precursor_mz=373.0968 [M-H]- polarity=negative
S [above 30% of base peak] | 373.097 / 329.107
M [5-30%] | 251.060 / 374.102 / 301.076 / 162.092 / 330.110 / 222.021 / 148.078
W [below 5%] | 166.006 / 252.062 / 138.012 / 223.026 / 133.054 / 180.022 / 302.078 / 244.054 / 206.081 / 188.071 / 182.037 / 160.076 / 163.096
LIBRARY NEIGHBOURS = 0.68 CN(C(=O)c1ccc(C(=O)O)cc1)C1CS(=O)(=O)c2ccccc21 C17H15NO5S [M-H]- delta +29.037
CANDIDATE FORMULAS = C19H19ClN2O4 (+2.0 ppm), C16H26Cl2F2OS (-2.3 ppm), C11H23ClN4O6S (+3.7 ppm); 137 CHNOPSFCl formulas within 10 ppm
FORMULA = C19H19ClN2O4
PRECURSOR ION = C19H18ClN2O4-
NEUTRAL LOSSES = CO2 (carbon dioxide) to 329.107
SMILES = CCN(CC(=O)NCc1ccc(Cl)cc1)C(=O)c1ccc(C(=O)O)cc1
INSTRUMENT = Bruker timsTOF Pro 2
COLLISION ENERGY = 20 eV
CCS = 191.2
